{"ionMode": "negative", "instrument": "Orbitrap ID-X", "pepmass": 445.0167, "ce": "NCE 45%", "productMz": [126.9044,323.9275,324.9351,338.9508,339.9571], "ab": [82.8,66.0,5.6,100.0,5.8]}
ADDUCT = [M-H]-
FORMULA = C18H15IN4O2
FRAGMENTS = 338.9508 C11H6IN3O2-; 323.9275 C10H3IN3O2-; 126.9044 I-
DIAGNOSTIC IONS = 126.9044 = iodide
SMILES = COc1cc2c(cc1I)ncc1[nH]c(=O)n(C(C)c3ccccn3)c12
